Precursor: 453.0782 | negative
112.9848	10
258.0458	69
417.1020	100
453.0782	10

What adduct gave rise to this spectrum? [M+Cl]-
Candidate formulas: C14H17ClF2N8O3 (+1.9 ppm), C22H18N4O3S (-2.8 ppm), C11H24Cl2N8O3S (+4.5 ppm), C18H21ClF2N2O5 (-4.6 ppm); 113 CHNOPSFCl formulas within 5 ppm
Q: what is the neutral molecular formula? C22H18N4O3S
Calculated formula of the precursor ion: C22H18ClN4O3S-
List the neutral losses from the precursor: ClH (hydrogen chloride) to 417.1020
Name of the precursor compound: N-{4-[(5-PHENYL-1,3,4-OXADIAZOL-2-YL)METHOXY]PHENYL}-2-(PYRIDIN-4-YLSULFANYL)ACETAMIDE
In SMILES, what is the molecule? O=C(CSc1ccncc1)Nc1ccc(OCc2nnc(-c3ccccc3)o2)cc1
Which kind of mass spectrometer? Orbitrap ID-X
Which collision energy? NCE 15
